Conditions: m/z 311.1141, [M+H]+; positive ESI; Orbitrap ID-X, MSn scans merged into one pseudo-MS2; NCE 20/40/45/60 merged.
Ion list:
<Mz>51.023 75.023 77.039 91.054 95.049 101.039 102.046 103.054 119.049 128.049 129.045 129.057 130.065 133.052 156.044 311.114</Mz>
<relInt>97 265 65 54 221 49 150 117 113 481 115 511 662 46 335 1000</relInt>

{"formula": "C16H14N4O3", "groups": "amide; imide; urea; benzene ring; pyridine; piperazine", "smiles": "O=C1NC(=O)N2CCN(C(=O)c3ccnc4ccccc34)CC12"}
